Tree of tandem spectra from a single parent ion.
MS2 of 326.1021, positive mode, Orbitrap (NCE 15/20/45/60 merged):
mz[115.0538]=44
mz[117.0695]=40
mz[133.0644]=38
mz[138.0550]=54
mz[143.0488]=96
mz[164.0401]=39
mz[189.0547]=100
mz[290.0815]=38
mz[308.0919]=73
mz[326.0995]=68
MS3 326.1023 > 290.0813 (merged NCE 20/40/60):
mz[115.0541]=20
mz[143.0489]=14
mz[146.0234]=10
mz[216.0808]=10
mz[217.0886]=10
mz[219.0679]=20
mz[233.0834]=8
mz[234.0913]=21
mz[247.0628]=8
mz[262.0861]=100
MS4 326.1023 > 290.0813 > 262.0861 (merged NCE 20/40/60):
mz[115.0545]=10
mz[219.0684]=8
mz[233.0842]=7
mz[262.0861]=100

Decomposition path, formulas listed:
C18H16NO5+ -(H4O2)-> C18H12NO3+ -(CO)-> C17H12NO2+
Adduct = [M+H]+
Formula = C18H15NO5
Smiles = CC1(C(=O)Nc2ccccc2C(=O)O)Cc2ccccc2C(=O)O1
